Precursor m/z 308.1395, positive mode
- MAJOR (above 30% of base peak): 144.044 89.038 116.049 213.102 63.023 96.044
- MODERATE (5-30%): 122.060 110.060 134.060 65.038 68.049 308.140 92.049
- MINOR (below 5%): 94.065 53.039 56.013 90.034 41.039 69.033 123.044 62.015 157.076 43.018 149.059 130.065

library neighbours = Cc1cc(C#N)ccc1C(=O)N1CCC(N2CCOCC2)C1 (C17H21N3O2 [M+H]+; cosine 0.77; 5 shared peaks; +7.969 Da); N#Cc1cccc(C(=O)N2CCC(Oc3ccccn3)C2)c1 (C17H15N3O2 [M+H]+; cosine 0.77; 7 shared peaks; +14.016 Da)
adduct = [M+H]+
formula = C18H17N3O2
rdbe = 12
smiles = O=C(c1cc2ccccn2c1)N1CCC(Oc2ccncc2)C1
instrument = Orbitrap ID-X, MSn scans merged into one pseudo-MS2
collision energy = NCE 20/30/40/60 merged
